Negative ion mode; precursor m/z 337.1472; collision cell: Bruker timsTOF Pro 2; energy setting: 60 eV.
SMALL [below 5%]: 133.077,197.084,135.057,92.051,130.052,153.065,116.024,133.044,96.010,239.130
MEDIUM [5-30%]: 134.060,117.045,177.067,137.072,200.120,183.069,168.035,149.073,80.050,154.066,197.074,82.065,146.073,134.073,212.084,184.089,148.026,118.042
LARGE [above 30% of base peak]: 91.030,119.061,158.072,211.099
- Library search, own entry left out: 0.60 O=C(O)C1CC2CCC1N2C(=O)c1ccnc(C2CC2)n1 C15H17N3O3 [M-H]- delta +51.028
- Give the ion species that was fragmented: [M-H]-
- Formula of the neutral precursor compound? C16H20F2N4O2
- Peak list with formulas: 158.072 C9H8N3-; 119.061 C7H7N2-; 91.030 C5H3N2-
- Functional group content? amide; piperidine; pyrimidine
- SMILES: O=C(NCC(F)F)C1CCCCN1C(=O)c1ccnc(C2CC2)n1
